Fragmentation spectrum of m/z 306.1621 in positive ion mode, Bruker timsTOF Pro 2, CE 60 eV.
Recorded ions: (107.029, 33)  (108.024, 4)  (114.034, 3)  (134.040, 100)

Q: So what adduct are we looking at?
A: [M+H]+
Q: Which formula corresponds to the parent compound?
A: C16H20FN3O2
Q: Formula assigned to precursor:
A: C16H21FN3O2+
Q: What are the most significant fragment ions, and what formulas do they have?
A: 134.040 C8H5FN+; 107.029 C7H4F+
Q: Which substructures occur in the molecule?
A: amide, methoxy, tertiary amine, nitrile, benzene ring, pyrrolidine, aryl fluoride
Q: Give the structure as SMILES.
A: CNC(=O)C1(COC)CCCN1Cc1cccc(C#N)c1F
